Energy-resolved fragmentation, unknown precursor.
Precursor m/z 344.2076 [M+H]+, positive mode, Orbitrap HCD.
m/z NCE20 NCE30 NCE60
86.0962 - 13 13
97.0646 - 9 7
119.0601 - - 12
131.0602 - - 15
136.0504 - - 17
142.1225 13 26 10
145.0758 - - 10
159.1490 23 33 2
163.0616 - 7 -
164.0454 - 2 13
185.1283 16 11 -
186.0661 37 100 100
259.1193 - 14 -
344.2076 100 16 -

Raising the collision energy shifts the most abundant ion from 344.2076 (C18H26N5O2+) to 186.0661 (C10H8N3O+).
Fragments: 186.0661 C10H8N3O+, 185.1283 C9H17N2O2+, 159.1490 C8H19N2O+, 142.1225 C8H16NO+, 136.0504 C6H6N3O+, 119.0601 C7H7N2+, 86.0962 C5H12N+
Formula: C18H25N5O2
Smiles: COCCN1CCC(NC(=O)c2cnn(-c3ccccc3)c2N)CC1
